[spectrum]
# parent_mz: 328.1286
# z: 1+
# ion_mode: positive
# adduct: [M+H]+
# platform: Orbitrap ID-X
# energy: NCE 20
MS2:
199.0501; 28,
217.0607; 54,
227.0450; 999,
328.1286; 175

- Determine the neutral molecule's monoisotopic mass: 327.1219
- Annotate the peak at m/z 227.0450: C12H7N2O3+
- Name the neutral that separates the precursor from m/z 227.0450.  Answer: C5H11NO
- Provide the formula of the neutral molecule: C17H17N3O4
- Compute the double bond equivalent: 11
- Substructures: amide, benzene ring, furan, pyrimidine
- Molecular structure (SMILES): n1(CC(=O)NC2CCOCC2)cnc2c(oc3ccccc32)c1=O
